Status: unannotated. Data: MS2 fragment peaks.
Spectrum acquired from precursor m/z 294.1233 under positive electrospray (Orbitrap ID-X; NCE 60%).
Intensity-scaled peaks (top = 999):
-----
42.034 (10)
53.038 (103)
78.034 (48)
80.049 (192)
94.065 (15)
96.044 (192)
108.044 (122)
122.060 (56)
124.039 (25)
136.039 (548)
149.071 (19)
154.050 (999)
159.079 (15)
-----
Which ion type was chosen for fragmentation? [M+H]+
What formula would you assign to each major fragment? 136.039 C7H6NO2+, 108.044 C6H6NO+, 96.044 C5H6NO+, 80.049 C5H6N+, 78.034 C5H4N+
The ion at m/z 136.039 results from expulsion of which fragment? C10H10N2
Deduce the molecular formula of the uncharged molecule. C17H15N3O2
Structure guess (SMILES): c1(C(=O)N(C)c2ccc3ccccc3n2)cccn(C)c1=O
